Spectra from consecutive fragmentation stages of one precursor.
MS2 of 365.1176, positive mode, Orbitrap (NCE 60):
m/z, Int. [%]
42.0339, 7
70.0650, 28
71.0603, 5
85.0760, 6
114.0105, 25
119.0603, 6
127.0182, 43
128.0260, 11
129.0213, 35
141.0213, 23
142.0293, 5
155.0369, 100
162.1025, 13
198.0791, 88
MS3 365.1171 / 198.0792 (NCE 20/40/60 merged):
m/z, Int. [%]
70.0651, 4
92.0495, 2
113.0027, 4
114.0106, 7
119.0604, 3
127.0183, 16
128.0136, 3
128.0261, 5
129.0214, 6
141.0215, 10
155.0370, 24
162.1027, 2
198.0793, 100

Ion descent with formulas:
C17H19ClFN4O2+, minus C8H6FNO2 gives C9H13ClN3+
adduct	[M+H]+
formula	C17H18ClFN4O2
smiles	COc1ccc(NC(=O)N2CCN(c3ccncc3Cl)CC2)cc1F
